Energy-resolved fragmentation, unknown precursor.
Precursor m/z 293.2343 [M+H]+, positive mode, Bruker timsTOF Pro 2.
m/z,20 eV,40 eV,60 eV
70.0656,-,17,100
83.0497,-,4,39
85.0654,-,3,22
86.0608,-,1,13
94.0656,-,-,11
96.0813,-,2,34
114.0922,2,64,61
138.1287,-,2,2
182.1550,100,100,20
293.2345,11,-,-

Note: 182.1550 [C11H20NO+] is the top peak at low CE, replaced by 70.0656 [C4H8N+] once the energy is high.
{"fragments": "182.1550 C11H20NO+; 114.0922 C6H12NO+; 96.0813 C6H10N+; 94.0656 C6H8N+; 85.0654 C5H9O+; 83.0497 C5H7O+; 70.0656 C4H8N+", "formula": "C16H28N4O", "name": "N-[(5-ethyl-4-methyl-4H-1,2,4-triazol-3-yl)methyl]-N-[(oxolan-2-yl)methyl]cyclopentanamine", "smiles": "C1CCOC1CN(Cc1nnc(CC)n1C)C1CCCC1"}
